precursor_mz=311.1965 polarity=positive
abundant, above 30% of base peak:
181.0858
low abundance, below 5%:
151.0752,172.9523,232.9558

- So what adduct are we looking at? [M+H]+
- Formulas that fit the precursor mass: C16H26N2O4 (-0.1 ppm), C11H27ClN6O2 (+2.6 ppm), C17H27FN2S (+4.3 ppm); 10 CHNOPSFCl formulas within 5 ppm
- Assigned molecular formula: C16H26N2O4
- What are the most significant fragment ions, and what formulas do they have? 181.0858 C10H13O3+
- Which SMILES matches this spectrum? COc1cc(OC)c(OC)cc1CNCCN1CCOCC1
- Instrument: Orbitrap ID-X
- Collision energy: NCE 20%
